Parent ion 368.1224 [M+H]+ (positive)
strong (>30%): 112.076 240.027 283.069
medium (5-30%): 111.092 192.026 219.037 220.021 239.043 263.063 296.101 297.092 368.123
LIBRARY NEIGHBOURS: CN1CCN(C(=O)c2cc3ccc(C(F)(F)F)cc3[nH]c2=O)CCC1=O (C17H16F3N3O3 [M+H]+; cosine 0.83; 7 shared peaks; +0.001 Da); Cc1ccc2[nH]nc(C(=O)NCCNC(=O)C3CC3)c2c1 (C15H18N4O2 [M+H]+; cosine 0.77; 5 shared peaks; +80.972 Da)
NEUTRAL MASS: 367.1144
CANDIDATE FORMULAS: C17H16F3N3O3 (+2.0 ppm), C10H24F2N3O5PS (+2.4 ppm), C14H20ClF6NO (+3.7 ppm), C13H23Cl2N5O3 (-7.3 ppm); 106 CHNOPSFCl formulas within 10 ppm
FORMULA: C17H16F3N3O3
SMILES: CN1CCN(C(=O)c2cc3cccc(C(F)(F)F)c3[nH]c2=O)CCC1=O
INSTRUMENT: Bruker timsTOF Pro 2
COLLISION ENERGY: 40 eV
CCS: 176.1
